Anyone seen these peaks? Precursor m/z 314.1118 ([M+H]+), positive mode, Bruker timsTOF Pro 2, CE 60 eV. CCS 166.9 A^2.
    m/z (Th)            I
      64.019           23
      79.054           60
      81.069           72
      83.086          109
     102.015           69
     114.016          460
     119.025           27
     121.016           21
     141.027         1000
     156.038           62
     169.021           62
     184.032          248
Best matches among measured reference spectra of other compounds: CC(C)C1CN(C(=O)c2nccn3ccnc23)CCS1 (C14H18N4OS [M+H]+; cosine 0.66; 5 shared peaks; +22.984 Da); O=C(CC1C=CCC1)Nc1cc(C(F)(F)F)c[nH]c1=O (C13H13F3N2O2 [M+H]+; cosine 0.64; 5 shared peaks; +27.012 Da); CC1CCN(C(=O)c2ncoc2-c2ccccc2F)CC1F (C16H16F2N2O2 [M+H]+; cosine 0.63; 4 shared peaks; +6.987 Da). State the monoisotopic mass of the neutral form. 313.1038. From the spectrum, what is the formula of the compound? C14H14F3N3O2. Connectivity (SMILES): [nH]1c(C(F)(F)F)ccc(-c2noc(C(C)C3CCC3)n2)c1=O. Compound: 3-[5-(1-cyclobutylethyl)-1,2,4-oxadiazol-3-yl]-6-(trifluoromethyl)-1,2-dihydropyridin-2-one.
